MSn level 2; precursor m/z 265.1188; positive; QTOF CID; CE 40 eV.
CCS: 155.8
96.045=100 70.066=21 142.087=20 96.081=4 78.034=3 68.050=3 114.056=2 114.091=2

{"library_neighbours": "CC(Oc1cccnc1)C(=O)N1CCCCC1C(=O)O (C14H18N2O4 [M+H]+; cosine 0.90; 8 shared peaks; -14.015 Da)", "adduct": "[M+H]+", "candidate_formulas": "C13H16N2O4 (+2.0 ppm), C10H17FN2O5 (-2.4 ppm), C13H16F4O (-8.3 ppm), C13H19ClF2O (+8.6 ppm); 17 CHNOPSFCl formulas within 10 ppm", "formula": "C13H16N2O4", "fragments": "142.087 C7H12NO2+, 96.045 C5H6NO+, 70.066 C4H8N+", "smiles": "CC(Oc1cccnc1)C(=O)N1CCCC1C(=O)O"}
